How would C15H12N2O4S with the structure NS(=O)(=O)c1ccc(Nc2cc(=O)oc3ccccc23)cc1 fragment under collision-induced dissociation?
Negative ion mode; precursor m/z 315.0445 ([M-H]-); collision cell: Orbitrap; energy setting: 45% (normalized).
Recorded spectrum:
77.965 12 NO2S-
117.034 100 C8H5O-
133.040 5
195.022 14
197.002 58
235.063 43 C15H9NO2-
236.071 96 C15H10NO2-
238.050 9
251.057 3
251.082 3
315.043 71 C15H11N2O4S-
